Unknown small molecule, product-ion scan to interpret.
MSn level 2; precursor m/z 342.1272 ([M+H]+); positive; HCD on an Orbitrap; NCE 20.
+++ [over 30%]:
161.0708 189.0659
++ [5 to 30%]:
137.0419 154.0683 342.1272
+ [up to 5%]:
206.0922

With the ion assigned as [M+H]+, the free molecule has mass 342.1272 - 1.0073 = 341.1199.
Mass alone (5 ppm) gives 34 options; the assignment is C18H19N3O2S, error +0.4 ppm, RDBE 11.
Main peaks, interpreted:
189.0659 C10H9N2O2+, loss of C8H11NS
161.0708 C9H9N2O+, loss of C9H11NOS
154.0683 C8H12NS+, loss of C10H8N2O2
137.0419 C8H9S+, loss of C10H11N3O2
Substructures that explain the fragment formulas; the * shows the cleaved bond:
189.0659 *C(=O)Cn1c(=O)n(C)c2ccccc21
161.0708 *Cn1c(=O)n(C)c2ccccc21
154.0683 *N1CCCC1c1ccsc1
137.0419 *CCCC(*)c1ccsc1
Record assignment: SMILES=Cn1c(=O)n(CC(=O)N2CCCC2c2ccsc2)c2ccccc21; formula=C18H19N3O2S
